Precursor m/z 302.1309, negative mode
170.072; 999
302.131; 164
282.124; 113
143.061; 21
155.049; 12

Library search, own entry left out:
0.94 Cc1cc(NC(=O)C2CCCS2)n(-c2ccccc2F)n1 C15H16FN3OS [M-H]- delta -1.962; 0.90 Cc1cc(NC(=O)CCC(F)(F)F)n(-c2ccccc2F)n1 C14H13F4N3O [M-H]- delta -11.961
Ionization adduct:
[M-H]-
What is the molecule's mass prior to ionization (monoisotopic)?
303.1383
Formula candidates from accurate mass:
C16H18FN3O2 (-0.4 ppm), C13H22ClF4N (+1.6 ppm), C14H23FNO3P (-5.9 ppm), C9H23FN3O5P (+7.4 ppm); 28 CHNOPSFCl formulas within 10 ppm
So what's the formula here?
C16H18FN3O2
Sum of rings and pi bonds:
9
Propose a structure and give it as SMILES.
Cc1cc(NC(=O)C2CCOCC2)n(-c2ccccc2F)n1
Which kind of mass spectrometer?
Bruker timsTOF Pro 2
Energy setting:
20 eV
Collision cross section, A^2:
184.7
